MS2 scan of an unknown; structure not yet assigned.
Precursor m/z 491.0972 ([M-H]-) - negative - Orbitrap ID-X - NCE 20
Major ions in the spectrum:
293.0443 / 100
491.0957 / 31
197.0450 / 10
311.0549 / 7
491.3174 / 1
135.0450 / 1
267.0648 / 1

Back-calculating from [M-H]-, 491.0972 + 1.0073 yields a neutral mass of 492.1045 Da.
There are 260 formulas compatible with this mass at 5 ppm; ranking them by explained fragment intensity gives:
C25H15F3N4O4 -0.1 ppm, 100%
C23H12N10O4 +0.4 ppm, 100%
C26H20O10 -2.4 ppm, 100%
Tie-break: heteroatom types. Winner C26H20O10 (-2.4 ppm, RDBE 17); runner-up C23H12N10O4 needs more element kinds.
Fragment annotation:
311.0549 C17H11O6-, loss of C9H8O4
293.0443 C17H9O5-, loss of C9H10O5
197.0450 C9H9O5-, loss of C17H10O5
Taken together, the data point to Salvianolic acid C (C26H20O10; O=C(C=Cc1ccc(O)c2oc(-c3ccc(O)c(O)c3)cc12)OC(Cc1ccc(O)c(O)c1)C(=O)O).
Biosynthetic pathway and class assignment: Shikimates and Phenylpropanoids / Lignans
